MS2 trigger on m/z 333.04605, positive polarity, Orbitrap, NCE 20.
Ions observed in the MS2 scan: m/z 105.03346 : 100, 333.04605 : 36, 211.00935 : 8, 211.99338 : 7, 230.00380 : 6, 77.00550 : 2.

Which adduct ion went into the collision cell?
[M+H]+
Give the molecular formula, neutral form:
C16H13ClN2O2S
What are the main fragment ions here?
211.99338 C9H7ClNOS+, 211.00935 C9H8ClN2S+, 105.03346 C7H5O+
Are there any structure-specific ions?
105.03346 = benzoyl
Notes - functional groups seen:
amide; alcohol; aniline nitrogen; benzene ring; aryl chloride
Write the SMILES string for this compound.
O=C(c1ccccc1)N1CC(O)N(c2ccc(Cl)cc2)C1=S
